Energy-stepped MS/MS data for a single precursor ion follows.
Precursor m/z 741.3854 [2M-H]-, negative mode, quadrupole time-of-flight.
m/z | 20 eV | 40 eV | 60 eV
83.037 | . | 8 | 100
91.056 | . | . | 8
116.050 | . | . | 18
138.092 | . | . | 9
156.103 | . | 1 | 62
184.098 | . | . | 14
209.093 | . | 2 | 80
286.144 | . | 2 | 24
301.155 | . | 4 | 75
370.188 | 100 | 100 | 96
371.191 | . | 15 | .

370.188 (C19H24N5O3-) rules the low-energy spectrum, and 83.037 (C2H3N4-) rules the high-energy one.
Propose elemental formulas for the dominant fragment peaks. 370.188 C19H24N5O3-; 286.144 C17H20NO3-; 184.098 C9H14NO3-; 156.103 C8H14NO2-; 116.050 C8H6N-; 83.037 C2H3N4-
Identify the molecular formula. C19H25N5O3
Structure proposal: Cc1nnnn1C(Cc1ccccc1)C(=O)N1CCCC(CCC(=O)O)C1
